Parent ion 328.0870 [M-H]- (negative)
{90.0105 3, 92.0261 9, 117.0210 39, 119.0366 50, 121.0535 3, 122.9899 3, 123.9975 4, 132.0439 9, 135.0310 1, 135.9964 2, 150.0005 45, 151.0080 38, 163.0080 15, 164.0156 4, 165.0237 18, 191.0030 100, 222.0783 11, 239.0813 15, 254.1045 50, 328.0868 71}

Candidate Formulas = C15H15N5O2S (-1.1 ppm), C9H18Cl2FN7O (+2.7 ppm), C10H15F4N5OS (+2.8 ppm), C10H18F3N5S2 (-3.9 ppm); 58 CHNOPSFCl formulas within 10 ppm
Formula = C15H15N5O2S
Precursor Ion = C15H14N5O2S-
Smiles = COc1ccc(C)cc1NC(=O)CSc1ncnc2[nH]cnc12
Instrument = Bruker timsTOF Pro 2
Collision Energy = stepped 20/40/60 eV
Ccs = 174.0
